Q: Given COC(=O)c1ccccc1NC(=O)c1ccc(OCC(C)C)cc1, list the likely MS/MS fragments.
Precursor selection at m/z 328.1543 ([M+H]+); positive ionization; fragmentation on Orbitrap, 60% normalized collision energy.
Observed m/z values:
121.0280 -> I=100 <C7H5O2+>
111.0436 -> I=6
57.0696 -> I=6 <C4H9+>
65.0382 -> I=5 <C5H5+>
